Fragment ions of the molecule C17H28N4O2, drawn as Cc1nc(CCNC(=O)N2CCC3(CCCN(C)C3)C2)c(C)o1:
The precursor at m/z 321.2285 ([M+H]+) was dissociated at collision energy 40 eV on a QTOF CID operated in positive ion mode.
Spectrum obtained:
Abundant: 124.076 [C7H10NO+] / 155.155 [C9H19N2+] / 167.082 [C8H11N2O2+] / 181.134 [C10H17N2O+]. Less abundant: 83.050 / 84.045 [C4H6NO+] / 124.113 [C8H14N+] / 126.128 [C8H16N+] / 138.129 [C9H16N+]. Low abundance: 110.097 [C7H12N+].
CCS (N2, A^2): 182.2
